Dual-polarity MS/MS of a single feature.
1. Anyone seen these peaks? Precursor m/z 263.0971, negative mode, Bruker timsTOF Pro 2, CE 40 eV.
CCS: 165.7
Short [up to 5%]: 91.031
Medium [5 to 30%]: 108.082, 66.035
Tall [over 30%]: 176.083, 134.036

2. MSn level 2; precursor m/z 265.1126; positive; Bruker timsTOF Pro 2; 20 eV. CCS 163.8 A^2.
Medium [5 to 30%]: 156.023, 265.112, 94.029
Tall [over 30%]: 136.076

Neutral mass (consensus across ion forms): 264.1044 from 263.0971 as [M-H]-; 264.1053 from 265.1126 as [M+H]+
Question: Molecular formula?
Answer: C12H16N4OS
Question: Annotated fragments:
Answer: from the [M+H]+ precursor, 156.023 C5H6N3OS+, 136.076 C8H10NO+, 94.029 C5H4NO+
Question: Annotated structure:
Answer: CCc1nnc(NC(=O)c2cccn2C(C)C)s1
